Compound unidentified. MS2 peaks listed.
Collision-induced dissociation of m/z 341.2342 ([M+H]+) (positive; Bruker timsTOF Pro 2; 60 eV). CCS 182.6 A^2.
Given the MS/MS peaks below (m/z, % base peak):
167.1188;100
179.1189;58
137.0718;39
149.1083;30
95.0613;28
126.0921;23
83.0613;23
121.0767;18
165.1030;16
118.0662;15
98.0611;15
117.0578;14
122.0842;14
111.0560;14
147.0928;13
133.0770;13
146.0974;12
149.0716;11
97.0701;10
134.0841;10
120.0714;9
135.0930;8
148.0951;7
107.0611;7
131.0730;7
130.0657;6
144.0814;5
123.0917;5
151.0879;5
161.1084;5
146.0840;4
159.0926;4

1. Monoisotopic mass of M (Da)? 340.2263
2. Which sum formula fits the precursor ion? C20H29N4O+
3. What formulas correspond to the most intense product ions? 179.1189 C10H15N2O+, 167.1188 C9H15N2O+, 149.1083 C9H13N2+, 137.0718 C7H9N2O+, 126.0921 C7H12NO+, 121.0767 C7H9N2+, 95.0613 C5H7N2+, 83.0613 C4H7N2+
4. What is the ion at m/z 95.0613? C5H7N2+
5. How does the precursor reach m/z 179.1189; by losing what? C10H14N2
6. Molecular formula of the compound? C20H28N4O
7. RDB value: 9
8. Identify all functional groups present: secondary amine, pyridine, imidazole
9. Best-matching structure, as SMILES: Cn1ccnc1C1OCCCC1CNCC1(c2ccccn2)CCC1
